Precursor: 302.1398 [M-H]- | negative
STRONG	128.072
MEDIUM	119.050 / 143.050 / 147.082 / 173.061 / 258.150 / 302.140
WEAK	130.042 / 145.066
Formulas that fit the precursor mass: C17H21NO4 (+0.1 ppm), C8H23FN5O4P (-0.3 ppm), C15H23F2NOS (+0.8 ppm), C10H21N7O2S (-2.2 ppm); 13 CHNOPSFCl formulas within 5 ppm. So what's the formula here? C17H21NO4. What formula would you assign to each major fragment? 258.150 C16H20NO2-; 173.061 C11H9O2-; 147.082 C10H11O-; 145.066 C10H9O-; 143.050 C10H7O-; 128.072 C6H10NO2-; 119.050 C8H7O-. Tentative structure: O=C(O)C1CCCN(C(=O)C2CCCc3c(O)cccc32)C1. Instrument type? Orbitrap ID-X, MSn scans merged into one pseudo-MS2. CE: merged NCE 20/30/40/60.
